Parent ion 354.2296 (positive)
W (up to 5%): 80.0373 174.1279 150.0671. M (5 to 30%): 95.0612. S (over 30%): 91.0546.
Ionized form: [M+H]+
Empirical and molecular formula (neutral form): C20H27N5O
Key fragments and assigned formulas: 91.0546 C7H7+, 80.0373 C4H4N2+
Please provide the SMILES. CN(C)c1cnc(C(=O)N(C)C2CCCN(Cc3ccccc3)C2)cn1
MS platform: Bruker timsTOF Pro 2
CE: 60 eV
Collision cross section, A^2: 190.4
